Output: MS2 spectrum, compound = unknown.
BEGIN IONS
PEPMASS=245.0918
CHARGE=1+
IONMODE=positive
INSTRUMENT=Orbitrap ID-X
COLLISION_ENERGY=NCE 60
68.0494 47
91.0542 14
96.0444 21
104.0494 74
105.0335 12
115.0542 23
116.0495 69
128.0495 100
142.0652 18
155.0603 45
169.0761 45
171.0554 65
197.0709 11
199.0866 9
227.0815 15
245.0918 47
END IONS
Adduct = [M+H]+
Formula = C13H12N2O3
Smiles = O=C(O)c1nc(-c2ccccc2)n2c1COCC2
